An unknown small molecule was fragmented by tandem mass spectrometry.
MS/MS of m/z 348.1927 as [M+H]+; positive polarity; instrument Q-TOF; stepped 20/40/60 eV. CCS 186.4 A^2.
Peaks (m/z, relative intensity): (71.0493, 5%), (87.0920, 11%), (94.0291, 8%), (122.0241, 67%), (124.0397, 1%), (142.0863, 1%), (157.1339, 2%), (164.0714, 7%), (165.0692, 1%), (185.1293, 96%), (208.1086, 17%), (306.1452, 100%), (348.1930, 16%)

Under [M+H]+, neutral M equals 348.1927 - 1.0073 = 347.1854 Da.
With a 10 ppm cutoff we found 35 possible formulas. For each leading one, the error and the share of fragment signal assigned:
C11H25N9O2S +0.7 ppm, 100%
C18H25N3O4 +2.6 ppm, 100%
C12H26N7O3P +5.6 ppm, 100%
C11H22FN9O3 +7.1 ppm, 100%
C16H24F3N3O2 +9.7 ppm, 100%
Parsimony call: C18H25N3O4 (+2.6 ppm, RDBE 8) beats C11H25N9O2S, which covers the fragments equally but needs more heteroatom kinds.
Sub-formulas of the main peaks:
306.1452 C15H20N3O4+, loss of propene (C3H6)
208.1086 C10H14N3O2+, loss of C8H12O2
185.1293 C9H17N2O2+, loss of C9H9NO2
164.0714 C9H10NO2+, loss of C9H16N2O2
122.0241 C6H4NO2+, loss of C12H22N2O2
94.0291 C5H4NO+, loss of C13H22N2O3
87.0920 C4H11N2+, loss of C14H15NO4
71.0493 C4H7O+, loss of C14H19N3O3
Interpreted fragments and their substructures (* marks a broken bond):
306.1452 *Oc1ccc(C(=O)N2CCN(C(=O)C3CCCO3)CC2)cn1
208.1086 *Oc1ccc(C(=O)N2CCN(*)CC2)cn1
185.1293 *N1CCN(C(=O)C2CCCO2)CC1
164.0714 *C(=O)c1ccc(OC(C)C)nc1
Record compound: 1-(oxolane-2-carbonyl)-4-[6-(propan-2-yloxy)pyridine-3-carbonyl]piperazine [C18H25N3O4] CC(C)Oc1ccc(C(=O)N2CCN(C(=O)C3CCCO3)CC2)cn1
